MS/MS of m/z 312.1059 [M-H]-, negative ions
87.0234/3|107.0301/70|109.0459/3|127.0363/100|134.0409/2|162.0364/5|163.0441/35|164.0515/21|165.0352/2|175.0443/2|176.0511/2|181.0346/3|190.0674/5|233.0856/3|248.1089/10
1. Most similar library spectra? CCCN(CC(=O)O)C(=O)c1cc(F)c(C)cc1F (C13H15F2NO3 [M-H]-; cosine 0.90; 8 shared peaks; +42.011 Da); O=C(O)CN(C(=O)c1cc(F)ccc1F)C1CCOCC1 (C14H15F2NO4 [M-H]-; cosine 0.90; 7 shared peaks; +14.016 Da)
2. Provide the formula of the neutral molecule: C15H17F2NO4
3. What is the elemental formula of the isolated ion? C15H16F2NO4-
4. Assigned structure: Cc1cc(F)c(C(=O)N(CC(=O)O)C2CCOCC2)cc1F
5. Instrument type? Bruker timsTOF Pro 2
6. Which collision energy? 40 eV
7. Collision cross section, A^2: 173.8
